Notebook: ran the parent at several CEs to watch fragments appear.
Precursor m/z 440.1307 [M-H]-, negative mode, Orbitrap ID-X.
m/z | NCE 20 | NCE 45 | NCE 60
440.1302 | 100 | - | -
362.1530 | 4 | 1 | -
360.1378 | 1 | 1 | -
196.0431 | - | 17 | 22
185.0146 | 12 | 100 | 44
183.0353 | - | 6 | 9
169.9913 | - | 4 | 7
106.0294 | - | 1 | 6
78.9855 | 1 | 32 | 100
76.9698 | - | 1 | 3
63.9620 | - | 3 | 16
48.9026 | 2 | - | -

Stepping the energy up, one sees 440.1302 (C19H26N3O5S2-) lose its lead to 78.9855 (CH3O2S-).
1. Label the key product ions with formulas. 196.0431 C9H10NO2S-, 185.0146 C7H7NO3S-, 78.9855 CH3O2S-, 63.9620 O2S-
2. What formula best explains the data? C19H27N3O5S2
3. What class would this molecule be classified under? Benzenoids > Benzene and substituted derivatives > Sulfanilides
4. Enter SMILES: CN(CCOc1ccc(NS(C)(=O)=O)cc1)CCc1ccc(NS(C)(=O)=O)cc1
5. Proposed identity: Dofetilide
